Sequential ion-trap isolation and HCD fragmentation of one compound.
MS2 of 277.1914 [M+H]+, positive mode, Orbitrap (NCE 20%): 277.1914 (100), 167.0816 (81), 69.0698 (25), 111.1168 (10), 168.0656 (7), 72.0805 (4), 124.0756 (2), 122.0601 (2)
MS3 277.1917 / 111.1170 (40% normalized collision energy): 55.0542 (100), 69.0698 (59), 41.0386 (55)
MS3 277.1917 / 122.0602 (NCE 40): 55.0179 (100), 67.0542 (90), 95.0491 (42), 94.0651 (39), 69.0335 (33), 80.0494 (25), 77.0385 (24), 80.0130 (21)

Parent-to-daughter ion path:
C16H25N2O2+, minus C8H10N2O2 gives C8H15+
C16H25N2O2+, minus C9H17NO gives C7H8NO+
FORMULA	C16H24N2O2
SMILES	CC1CCCCC1CNC(=O)c1noc2c1CCCC2
